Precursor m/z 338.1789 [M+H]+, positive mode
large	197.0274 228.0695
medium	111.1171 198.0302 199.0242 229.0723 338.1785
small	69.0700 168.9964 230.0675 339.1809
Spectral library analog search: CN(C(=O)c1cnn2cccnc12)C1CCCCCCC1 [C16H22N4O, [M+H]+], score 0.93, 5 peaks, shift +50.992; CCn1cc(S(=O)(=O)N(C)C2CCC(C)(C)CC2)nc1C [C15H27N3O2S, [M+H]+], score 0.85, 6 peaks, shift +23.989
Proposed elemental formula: C18H27NO3S
Translate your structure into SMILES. CCS(=O)(=O)c1ccccc1C(=O)N(C)C(C)C1CCCCC1
MS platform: Bruker timsTOF Pro 2
CE: 20 eV
Collision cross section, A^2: 176.6
